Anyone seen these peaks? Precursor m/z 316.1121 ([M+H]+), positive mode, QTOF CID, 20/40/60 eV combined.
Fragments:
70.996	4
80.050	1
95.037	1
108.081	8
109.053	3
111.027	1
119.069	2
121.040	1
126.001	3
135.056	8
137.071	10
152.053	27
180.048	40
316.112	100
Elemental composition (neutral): C16H17N3O2S. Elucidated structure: C1(Cc2nc(C)c(C(=O)N3CCOc4ccncc43)s2)CC1.
